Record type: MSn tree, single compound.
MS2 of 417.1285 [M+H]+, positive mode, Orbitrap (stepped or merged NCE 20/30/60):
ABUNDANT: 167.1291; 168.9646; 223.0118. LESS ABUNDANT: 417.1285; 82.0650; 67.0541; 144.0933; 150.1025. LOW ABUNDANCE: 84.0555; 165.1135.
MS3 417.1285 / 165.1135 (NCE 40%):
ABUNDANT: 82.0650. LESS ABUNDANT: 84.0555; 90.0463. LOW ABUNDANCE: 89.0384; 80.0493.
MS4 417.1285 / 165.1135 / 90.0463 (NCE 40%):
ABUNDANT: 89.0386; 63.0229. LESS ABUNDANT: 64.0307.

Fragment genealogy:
C20H26BrN4O+, minus C12H13BrO gives C8H13N4+
Q: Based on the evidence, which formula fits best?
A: C20H25BrN4O
Q: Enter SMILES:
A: Cn1cnnc1C1CCN(C(=O)C2(c3cccc(Br)c3)CCCC2)CC1
